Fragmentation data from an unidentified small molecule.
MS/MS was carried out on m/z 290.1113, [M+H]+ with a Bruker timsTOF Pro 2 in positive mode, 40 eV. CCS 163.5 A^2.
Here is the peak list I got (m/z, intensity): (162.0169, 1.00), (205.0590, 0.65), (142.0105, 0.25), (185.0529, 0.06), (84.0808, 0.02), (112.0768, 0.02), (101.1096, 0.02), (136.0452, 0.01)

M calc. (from [M+H]+): 290.1113 - 1.0073 = 289.1040 Da
Accurate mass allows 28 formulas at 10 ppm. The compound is C12H14F3N3O2 (+0.7 ppm, 6 rings plus double bonds).
My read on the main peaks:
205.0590 C8H8F3N2O+, loss of C4H7NO
162.0169 C6H3F3NO+, loss of C6H12N2O
Fragment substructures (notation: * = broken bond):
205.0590 *CCN(*)C(=O)c1c[nH]c(C(F)(F)F)c1
162.0169 *C(=O)c1c[nH]c(C(F)(F)F)c1
Candidate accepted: CC1(C)C(=O)NCCN1C(=O)c1c[nH]c(C(F)(F)F)c1, C12H14F3N3O2.
